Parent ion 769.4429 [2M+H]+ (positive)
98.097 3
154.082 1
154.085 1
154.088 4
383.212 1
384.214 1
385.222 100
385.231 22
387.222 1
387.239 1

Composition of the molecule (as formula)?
C21H28N4O3
Fragment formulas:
385.222 C21H29N4O3+; 98.097 C6H12N+
Propose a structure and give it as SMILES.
O=C1NCCCCC1Cc1nc(-c2ccc(OCCN3CCCC3)cc2)no1
Instrument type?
Bruker timsTOF Pro 2
Energy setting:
20/40/60 eV combined
CCS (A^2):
285.9
